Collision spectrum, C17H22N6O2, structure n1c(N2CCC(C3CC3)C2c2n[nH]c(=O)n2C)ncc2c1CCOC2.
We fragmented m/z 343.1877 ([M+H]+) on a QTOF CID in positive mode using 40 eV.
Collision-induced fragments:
Abundant (30-100%)	164.0820 [C8H10N3O+], 214.1343 [C13H16N3+], 244.1449 [C14H18N3O+]
Less abundant (5-30%)	122.0713 [C6H8N3+], 134.0717 [C7H8N3+], 202.0979 [C11H12N3O+], 203.1055
Low abundance (0-5%)	152.0828 [C7H10N3O+], 178.0976 [C9H12N3O+], 216.1134 [C12H14N3O+]
